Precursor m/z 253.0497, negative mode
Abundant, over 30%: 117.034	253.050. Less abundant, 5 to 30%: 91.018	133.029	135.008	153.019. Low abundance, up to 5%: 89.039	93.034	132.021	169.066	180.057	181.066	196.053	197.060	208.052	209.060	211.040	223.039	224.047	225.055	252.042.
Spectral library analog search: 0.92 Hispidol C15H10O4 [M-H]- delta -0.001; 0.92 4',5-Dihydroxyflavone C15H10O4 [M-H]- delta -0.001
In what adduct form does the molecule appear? [M-H]-
Formula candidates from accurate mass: C9H19O2PS2 (+2.2 ppm), C8H7FN6O3 (+2.4 ppm), C7H11F5O4 (-3.0 ppm), C15H10O4 (-3.7 ppm), C7H12ClFN4O3 (-4.8 ppm); 17 CHNOPSFCl formulas within 5 ppm
Proposed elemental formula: C15H10O4
Fragment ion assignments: 208.052 C14H8O2-; 133.029 C8H5O2-; 117.034 C8H5O-; 91.018 C6H3O-
Compound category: Phenylpropanoids and polyketides > Flavonoids > Flavones
Natural-product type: Shikimates and Phenylpropanoids; Flavonoids; Flavones
SMILES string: O=c1cc(-c2ccc(O)cc2)oc2cc(O)ccc12
Compound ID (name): 7,4'-Dihydroxyflavone
source_family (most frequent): Fabaceae
Which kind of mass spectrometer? Orbitrap ID-X
CE: NCE 45%
